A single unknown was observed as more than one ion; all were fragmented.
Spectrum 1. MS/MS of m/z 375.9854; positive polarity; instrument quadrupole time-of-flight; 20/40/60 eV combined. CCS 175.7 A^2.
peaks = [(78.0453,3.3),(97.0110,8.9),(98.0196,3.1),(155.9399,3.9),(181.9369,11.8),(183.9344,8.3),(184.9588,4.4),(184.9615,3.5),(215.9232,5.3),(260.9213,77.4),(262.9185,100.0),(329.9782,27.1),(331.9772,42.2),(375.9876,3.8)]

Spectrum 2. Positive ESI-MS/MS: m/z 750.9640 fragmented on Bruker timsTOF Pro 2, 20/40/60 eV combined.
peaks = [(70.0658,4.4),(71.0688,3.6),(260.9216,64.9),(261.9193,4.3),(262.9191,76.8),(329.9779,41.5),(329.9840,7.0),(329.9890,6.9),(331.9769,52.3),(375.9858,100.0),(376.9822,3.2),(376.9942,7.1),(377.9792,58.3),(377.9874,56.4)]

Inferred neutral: 374.9781 from 375.9854 as [M+H]+; 374.9784 from 750.9640 as [2M+H]+
Question: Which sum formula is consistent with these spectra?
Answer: C13H14BrNO5S
Question: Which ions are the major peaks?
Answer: from the [2M+H]+ precursor, 375.9858 C13H15BrNO5S+; 329.9779 C12H13BrNO3S+; 260.9216 C8H6BrO3S+; 70.0658 C4H8N+
Question: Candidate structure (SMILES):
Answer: CS(=O)(=O)c1cc(C(=O)N2CCCC2C(=O)O)ccc1Br
